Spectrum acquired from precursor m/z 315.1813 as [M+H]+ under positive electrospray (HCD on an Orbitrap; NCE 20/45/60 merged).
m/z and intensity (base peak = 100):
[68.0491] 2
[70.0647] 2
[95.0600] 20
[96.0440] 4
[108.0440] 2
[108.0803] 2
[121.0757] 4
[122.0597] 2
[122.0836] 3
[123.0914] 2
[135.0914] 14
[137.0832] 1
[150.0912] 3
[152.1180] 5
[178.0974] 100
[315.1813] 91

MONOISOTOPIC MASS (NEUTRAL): 314.1743. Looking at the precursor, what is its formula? C17H23N4O2+. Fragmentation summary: 178.0974 C9H12N3O+; 152.1180 C8H14N3+; 135.0914 C8H11N2+; 121.0757 C7H9N2+; 95.0600 C5H7N2+. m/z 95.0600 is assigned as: C5H7N2+. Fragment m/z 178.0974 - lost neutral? C8H11NO. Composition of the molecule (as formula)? C17H22N4O2. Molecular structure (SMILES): CCOc1ccc(NC(=O)N2CC(Cn3cc(C)cn3)C2)cc1.
